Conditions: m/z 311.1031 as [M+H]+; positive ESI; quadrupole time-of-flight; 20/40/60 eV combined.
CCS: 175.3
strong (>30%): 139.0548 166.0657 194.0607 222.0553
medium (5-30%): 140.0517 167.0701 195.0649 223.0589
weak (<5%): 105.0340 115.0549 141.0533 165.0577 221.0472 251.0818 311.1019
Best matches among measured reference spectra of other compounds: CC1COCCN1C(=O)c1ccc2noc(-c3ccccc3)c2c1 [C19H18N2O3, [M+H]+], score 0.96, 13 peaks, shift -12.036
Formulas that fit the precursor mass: C9H16ClFN6O3 (+0.6 ppm), C7H18ClF3N6S (+1.3 ppm), C17H14N2O4 (+1.5 ppm); 58 CHNOPSFCl formulas within 10 ppm
So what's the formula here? C17H14N2O4
Functional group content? ester, amide, methoxy, benzene ring
What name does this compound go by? methyl 2-[(3-phenyl-2,1-benzoxazol-5-yl)formamido]acetate
Molecular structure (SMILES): COC(=O)CNC(=O)c1ccc2noc(-c3ccccc3)c2c1
